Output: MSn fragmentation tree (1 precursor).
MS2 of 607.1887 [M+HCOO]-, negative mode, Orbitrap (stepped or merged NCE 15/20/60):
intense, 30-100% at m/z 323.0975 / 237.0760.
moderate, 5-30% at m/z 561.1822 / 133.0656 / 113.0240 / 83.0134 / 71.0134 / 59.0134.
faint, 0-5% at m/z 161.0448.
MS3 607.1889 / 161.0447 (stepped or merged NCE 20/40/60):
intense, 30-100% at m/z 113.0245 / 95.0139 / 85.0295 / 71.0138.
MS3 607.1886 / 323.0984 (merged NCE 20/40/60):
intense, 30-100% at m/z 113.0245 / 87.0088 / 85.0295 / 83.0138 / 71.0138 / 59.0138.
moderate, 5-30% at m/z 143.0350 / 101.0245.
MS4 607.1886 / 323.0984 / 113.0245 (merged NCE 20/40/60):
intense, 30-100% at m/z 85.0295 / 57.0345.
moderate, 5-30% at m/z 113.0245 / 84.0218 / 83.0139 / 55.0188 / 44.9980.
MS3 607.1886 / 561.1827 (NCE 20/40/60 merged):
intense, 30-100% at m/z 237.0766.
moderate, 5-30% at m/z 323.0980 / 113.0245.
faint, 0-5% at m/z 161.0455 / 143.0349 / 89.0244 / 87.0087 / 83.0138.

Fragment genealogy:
C25H35O17-, minus C19H26O12 gives C6H9O5-
C25H35O17-, minus C13H16O7 gives C12H19O10-, minus C7H14O7 gives C5H5O3-
C25H35O17-, minus CH2O2 gives C24H33O15-
Neutral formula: C24H34O15. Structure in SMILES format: COc1cc(C=CC(=O)OC2C(O)C(CO)OC2(CO)OC2OC(CO)C(O)C(O)C2O)cc(OC)c1OC. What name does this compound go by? Glomeratose A. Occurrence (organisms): Polygala sibirica, Polygala glomerata, among others.
